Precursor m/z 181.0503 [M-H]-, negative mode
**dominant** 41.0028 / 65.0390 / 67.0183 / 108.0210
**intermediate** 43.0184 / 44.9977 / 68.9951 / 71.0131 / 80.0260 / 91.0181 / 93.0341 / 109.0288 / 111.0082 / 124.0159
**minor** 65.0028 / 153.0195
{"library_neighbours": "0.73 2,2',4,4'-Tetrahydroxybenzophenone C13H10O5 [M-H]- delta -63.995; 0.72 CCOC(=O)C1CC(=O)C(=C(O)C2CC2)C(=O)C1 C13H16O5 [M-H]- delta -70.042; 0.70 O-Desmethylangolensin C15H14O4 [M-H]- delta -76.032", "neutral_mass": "182.0579", "formula": "C9H10O4", "fragments": "109.0288 C6H5O2-; 108.0210 C6H4O2-; 65.0390 C5H5-; 44.9977 CHO2-; 41.0028 C2HO-", "class": "Benzene and substituted derivatives", "smiles": "CCOC(=O)c1cc(O)cc(O)c1", "name": "Ethyl 3,5-dihydroxybenzoate", "instrument": "Orbitrap ID-X", "collision_energy": "NCE 60%"}
